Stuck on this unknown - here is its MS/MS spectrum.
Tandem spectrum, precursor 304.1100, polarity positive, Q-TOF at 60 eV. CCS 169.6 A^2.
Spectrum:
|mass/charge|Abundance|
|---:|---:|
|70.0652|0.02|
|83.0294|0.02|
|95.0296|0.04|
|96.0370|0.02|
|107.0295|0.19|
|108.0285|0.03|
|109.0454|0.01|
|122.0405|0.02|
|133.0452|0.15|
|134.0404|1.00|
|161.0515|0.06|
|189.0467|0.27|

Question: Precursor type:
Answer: [M+H]+
Question: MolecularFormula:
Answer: C15H14FN3O3
Question: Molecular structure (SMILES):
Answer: O=C(O)C1CCCN1C(=O)c1cc(-c2ccc(F)cc2)[nH]n1
